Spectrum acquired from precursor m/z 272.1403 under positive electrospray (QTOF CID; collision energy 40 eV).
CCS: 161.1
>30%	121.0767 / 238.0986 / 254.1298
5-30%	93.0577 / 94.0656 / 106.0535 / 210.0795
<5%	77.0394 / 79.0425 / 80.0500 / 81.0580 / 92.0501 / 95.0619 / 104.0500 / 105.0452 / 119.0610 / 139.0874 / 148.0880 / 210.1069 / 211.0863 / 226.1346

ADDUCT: [M+H]+
CANDIDATE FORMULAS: C14H22ClNO2 (-3.3 ppm), C15H17N3O2 (+3.5 ppm), C9H19F2N3O4 (-4.9 ppm), C12H21ClF3N (+5.8 ppm); 19 CHNOPSFCl formulas within 10 ppm
FORMULA: C15H17N3O2
SMILES: CN(C)c1ccnc(C(=O)Nc2c(C)cccc2O)c1
NAME: 4-(dimethylamino)-N-(2-hydroxy-6-methylphenyl)pyridine-2-carboxamide
